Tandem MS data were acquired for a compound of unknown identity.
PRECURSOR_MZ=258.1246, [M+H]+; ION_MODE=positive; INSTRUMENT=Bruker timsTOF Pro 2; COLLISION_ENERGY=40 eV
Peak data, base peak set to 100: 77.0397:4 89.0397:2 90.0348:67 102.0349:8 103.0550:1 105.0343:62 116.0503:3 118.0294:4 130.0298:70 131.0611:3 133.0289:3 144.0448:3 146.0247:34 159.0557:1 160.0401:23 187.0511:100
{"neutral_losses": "C4H9N (pyrrolidine) to 187.0511", "formula": "C14H15N3O2", "smiles": "Cc1nnc(-c2ccccc2C(=O)N2CCCC2)o1"}
